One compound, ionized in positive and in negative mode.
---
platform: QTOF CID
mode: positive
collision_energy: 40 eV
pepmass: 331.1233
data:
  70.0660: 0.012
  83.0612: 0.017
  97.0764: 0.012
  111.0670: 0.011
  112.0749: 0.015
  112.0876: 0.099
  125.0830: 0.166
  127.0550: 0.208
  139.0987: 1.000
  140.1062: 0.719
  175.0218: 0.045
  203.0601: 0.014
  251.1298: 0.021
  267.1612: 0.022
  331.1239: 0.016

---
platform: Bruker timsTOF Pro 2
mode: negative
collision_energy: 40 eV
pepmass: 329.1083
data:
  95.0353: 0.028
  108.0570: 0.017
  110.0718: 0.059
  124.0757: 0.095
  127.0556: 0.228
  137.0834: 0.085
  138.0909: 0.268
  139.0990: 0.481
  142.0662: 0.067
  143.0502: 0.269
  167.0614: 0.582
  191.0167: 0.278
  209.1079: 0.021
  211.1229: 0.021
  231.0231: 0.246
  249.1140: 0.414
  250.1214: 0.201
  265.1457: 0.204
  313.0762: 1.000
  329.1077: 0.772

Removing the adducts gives 330.1160 from 331.1233 as [M+H]+; 330.1156 from 329.1083 as [M-H]-.
{"formula": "C16H18N4O2S", "fragments": "from the [M+H]+ precursor, 175.0218 C10H7OS+, 139.0987 C6H11N4+, 127.0550 C10H7+, 125.0830 C5H9N4+, 112.0876 C5H10N3+", "smiles": "CC(C)c1nc(NS(=O)(=O)c2ccc3ccccc3c2)n(C)n1"}
